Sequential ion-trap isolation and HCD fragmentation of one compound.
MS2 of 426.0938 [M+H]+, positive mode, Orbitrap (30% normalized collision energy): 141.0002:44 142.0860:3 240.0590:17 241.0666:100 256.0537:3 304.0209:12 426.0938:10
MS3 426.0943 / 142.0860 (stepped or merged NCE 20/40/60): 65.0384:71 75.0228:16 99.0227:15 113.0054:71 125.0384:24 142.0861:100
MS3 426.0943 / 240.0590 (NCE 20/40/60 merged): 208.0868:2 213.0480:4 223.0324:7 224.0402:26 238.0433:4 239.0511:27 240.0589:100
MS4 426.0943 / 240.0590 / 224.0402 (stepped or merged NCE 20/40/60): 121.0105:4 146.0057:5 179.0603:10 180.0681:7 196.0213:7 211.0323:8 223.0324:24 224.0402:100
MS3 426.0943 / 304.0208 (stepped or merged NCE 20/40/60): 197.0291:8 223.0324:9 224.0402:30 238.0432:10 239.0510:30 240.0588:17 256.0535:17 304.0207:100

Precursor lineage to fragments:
C21H20N3O3S2+, minus C8H10O3S gives C13H10N3S+, minus H2N gives C13H8N2S+
C21H20N3O3S2+, minus C8H10O gives C13H10N3O2S2+
Proposed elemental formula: C21H19N3O3S2. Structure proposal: CCOc1ccccc1S(=O)(=O)Nc1cccc(-c2nc3cccnc3s2)c1C.
